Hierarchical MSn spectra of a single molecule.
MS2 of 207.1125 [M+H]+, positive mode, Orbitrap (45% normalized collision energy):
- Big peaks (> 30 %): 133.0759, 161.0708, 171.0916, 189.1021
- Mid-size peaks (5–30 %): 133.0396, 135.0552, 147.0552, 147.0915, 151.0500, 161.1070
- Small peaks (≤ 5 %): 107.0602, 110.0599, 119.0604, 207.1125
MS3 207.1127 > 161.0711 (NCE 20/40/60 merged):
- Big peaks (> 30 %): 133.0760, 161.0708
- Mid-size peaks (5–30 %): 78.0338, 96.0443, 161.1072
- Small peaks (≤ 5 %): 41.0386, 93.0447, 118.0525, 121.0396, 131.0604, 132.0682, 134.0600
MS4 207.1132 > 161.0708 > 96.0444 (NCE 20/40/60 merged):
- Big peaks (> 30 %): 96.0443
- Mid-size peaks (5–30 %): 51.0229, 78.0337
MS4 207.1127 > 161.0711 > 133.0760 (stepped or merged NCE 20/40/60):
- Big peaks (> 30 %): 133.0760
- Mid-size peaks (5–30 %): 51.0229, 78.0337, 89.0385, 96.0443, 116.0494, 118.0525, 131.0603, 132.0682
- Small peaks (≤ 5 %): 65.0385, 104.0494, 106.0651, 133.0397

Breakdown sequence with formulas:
C11H15N2O2+ -(C2H6O)-> C9H9N2O+ -(C4H3N)-> C5H6NO+
C11H15N2O2+ -(C2H6O)-> C9H9N2O+ -(CO)-> C8H9N2+
{"formula": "C11H14N2O2", "smiles": "O=C(O)c1cccnc1N1CCCCC1", "name": "2-Piperidinonicotinic acid"}
